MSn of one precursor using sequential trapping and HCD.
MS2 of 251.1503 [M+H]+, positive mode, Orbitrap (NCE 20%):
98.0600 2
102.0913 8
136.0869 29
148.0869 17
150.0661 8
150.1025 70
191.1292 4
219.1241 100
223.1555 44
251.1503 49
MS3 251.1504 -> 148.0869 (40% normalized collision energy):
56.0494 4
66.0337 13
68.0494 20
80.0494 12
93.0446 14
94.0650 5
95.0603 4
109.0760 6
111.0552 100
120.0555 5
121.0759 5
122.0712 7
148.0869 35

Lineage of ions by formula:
C12H19N4O2+ -(C4H9NO2)-> C8H10N3+
MolecularFormula:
C12H18N4O2
Translate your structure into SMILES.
COCCN1CCN(c2nccc(C)n2)CC1=O
Proper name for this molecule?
1-(2-methoxyethyl)-4-(4-methylpyrimidin-2-yl)piperazin-2-one
